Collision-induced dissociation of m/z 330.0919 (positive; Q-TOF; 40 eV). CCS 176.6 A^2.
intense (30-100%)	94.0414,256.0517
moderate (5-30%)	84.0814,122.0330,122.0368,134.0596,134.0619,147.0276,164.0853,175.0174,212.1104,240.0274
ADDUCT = [M+Na]+
NEUTRAL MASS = 307.1020
CANDIDATE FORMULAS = C7H17F3N5O3P (+1.9 ppm), C16H15F2NO3 (+2.2 ppm), C9H18N5O5P (-6.1 ppm), C10H18ClN5O4 (-6.7 ppm), C13H19F2NO3S (-8.8 ppm); 42 CHNOPSFCl formulas within 10 ppm
FORMULA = C16H15F2NO3
PRECURSOR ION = C16H15F2NNaO3+
SMILES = c1(OC(F)F)cccc(C)c1NC(=O)C1CC1c1ccco1
